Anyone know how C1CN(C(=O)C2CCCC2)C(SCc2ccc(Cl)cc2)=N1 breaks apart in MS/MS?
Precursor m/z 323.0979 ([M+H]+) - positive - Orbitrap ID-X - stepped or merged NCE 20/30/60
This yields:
# Mass Abund assignment
1 323.0975 5 C16H20ClN2OS+
2 227.0405 96 C10H12ClN2S+
3 209.0743 3 C10H13N2OS+
4 125.0149 100 C7H6Cl+
5 69.0695 9 C5H9+
